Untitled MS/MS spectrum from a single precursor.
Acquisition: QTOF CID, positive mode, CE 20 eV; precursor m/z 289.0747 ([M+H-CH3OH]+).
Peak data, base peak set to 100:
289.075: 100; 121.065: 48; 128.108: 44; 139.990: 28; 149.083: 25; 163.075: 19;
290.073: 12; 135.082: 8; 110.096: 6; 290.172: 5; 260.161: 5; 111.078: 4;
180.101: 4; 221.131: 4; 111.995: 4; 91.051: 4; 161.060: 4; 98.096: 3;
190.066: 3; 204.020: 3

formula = C16H17ClN2O3
smiles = COCc1ccc(C2CCCN2C(=O)c2cncc(Cl)c2)o1
